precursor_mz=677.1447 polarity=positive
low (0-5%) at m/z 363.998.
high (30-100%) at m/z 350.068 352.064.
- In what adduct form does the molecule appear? [2M+Na]+
- Which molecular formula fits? C17H14ClN3O2
- Composition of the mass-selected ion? C34H28Cl2N6NaO4+
- MS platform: Bruker timsTOF Pro 2
- Energy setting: 20 eV
- Collision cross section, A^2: 258.8
